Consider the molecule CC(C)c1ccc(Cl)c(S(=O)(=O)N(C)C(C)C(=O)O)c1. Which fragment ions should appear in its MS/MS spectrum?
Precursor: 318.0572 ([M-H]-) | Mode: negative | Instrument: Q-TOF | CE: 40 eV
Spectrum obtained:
64.969 6
91.981 5
98.931 41
153.048 10
169.043 12
182.073 15
217.010 65
246.037 100
Collision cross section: 179.3
